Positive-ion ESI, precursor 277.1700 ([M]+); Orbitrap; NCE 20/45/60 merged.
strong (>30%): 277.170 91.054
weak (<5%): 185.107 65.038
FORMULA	C19H21N2+
PRECURSOR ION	C19H21N2+
FRAGMENTS	91.054 C7H7+
CLASS	Organoheterocyclic compounds / Azoles
NAME	1,3-dibenzyl-4,5-dimethyl-1H-imidazol-3-ium
SMILES	Cc1c(C)[n+](Cc2ccccc2)cn1Cc1ccccc1
